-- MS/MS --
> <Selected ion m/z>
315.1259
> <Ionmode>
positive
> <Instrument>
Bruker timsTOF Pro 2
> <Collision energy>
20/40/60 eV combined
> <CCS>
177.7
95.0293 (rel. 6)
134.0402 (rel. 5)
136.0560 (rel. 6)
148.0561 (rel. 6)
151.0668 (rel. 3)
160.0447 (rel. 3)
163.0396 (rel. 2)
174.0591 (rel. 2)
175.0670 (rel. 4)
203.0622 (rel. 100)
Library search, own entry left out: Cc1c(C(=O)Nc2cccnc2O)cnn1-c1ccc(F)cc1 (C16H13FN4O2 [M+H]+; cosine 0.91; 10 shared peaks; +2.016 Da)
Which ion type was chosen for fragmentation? [M+H]+
Deduce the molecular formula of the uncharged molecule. C16H15FN4O2
Main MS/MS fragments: 203.0622 C11H8FN2O+; 175.0670 C10H8FN2+; 160.0447 C9H5FN2+; 95.0293 C6H4F+
Compound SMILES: Cc1cnc(CNC(=O)c2cnn(-c3ccc(F)cc3)c2C)o1
